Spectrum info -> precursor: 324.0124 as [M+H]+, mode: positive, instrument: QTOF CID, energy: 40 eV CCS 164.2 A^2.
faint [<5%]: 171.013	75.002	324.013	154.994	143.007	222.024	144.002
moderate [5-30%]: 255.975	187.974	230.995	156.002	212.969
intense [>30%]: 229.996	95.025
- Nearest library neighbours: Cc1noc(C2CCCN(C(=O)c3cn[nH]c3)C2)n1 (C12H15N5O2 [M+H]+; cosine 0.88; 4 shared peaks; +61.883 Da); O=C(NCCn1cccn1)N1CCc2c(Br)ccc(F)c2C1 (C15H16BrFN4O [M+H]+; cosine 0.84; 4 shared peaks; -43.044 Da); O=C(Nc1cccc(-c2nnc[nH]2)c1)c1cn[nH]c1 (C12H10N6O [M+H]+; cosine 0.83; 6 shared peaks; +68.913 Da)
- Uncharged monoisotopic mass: 323.0044
- Write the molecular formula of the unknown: C12H7ClFN5OS
- Identify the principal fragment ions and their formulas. 255.975 C9H4ClFN3OS+; 229.996 C8H6ClFN3S+; 212.969 C8H3ClFN2S+; 95.025 C4H3N2O+
- Which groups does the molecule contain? amide; benzene ring; pyrazole; aryl fluoride; aryl chloride
- SMILES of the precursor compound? c1(NC(=O)c2cc[nH]n2)nnc(-c2c(F)cccc2Cl)s1
